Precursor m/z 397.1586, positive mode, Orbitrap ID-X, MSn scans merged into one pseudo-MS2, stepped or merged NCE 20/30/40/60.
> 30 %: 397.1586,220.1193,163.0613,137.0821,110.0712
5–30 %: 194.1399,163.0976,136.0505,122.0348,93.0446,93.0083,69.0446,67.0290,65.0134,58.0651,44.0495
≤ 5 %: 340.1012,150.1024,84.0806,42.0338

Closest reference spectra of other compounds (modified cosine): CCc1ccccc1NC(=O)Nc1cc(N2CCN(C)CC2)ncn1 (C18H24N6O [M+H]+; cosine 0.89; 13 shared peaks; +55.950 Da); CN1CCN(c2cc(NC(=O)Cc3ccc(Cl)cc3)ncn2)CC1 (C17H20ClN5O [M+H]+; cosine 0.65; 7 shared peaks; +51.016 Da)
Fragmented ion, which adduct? [M+H]+
Chemical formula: C17H19F3N6O2
Can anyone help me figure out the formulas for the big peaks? 220.1193 C10H14N5O+; 194.1399 C9H16N5+; 163.0613 C7H7N4O+; 137.0821 C6H9N4+; 122.0348 C5H4N3O+; 69.0446 C3H5N2+; 58.0651 C3H8N+; 44.0495 C2H6N+
Which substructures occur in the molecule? tertiary amine; urea; benzene ring; piperazine; pyrimidine; trifluoromethyl
Annotated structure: CN1CCN(c2cc(NC(=O)Nc3ccc(OC(F)(F)F)cc3)ncn2)CC1
